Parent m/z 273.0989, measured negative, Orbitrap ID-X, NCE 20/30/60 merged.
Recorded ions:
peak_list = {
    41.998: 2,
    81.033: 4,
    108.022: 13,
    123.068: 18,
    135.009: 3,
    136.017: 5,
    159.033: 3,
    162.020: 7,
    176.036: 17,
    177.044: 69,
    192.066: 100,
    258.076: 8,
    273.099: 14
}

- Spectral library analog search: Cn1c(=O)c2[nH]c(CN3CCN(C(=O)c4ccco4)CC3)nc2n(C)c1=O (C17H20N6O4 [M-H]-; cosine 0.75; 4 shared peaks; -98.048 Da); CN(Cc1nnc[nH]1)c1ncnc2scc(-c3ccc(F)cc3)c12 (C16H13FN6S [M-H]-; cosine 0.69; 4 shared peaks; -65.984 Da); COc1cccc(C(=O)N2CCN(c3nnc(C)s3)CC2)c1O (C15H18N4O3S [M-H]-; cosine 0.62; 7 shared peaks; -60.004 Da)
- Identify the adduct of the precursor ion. [M-H]-
- Possible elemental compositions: C13H14N4O3 (-1.5 ppm), C12H22Cl2F2 (-1.8 ppm), C8H14F4N4O2 (+3.2 ppm); 14 CHNOPSFCl formulas within 5 ppm
- So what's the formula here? C13H14N4O3
- Interpreted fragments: 192.066 C10H10NO3-, 177.044 C9H7NO3-, 176.036 C9H6NO3-, 123.068 C5H7N4-, 108.022 C6H4O2-
- What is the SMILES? COc1ccc(O)c(C(=O)N2CCn3cnnc3C2)c1
